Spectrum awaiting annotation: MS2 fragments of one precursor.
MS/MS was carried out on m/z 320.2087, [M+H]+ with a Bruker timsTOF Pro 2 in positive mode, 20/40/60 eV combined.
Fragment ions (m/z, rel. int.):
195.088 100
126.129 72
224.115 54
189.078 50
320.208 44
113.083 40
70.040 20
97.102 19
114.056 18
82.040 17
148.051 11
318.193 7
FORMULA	C16H25N5O2
SMILES	CC1CCC(N2CC(C(=O)N(C)Cc3nnc[nH]3)CC2=O)CC1
